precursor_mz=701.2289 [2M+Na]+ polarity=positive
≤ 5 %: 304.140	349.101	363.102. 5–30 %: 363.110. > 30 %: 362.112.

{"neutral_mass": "339.1195", "formula": "C16H16F3N3O2", "precursor_ion": "C32H32F6N6NaO4+", "instrument": "Bruker timsTOF Pro 2", "collision_energy": "20 eV", "ccs": "253.2"}
